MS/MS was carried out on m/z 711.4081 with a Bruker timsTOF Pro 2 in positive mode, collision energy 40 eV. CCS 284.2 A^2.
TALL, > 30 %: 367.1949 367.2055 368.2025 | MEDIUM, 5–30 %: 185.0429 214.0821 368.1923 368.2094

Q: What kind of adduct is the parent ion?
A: [2M+Na]+
Q: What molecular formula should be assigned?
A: C20H28N2O3
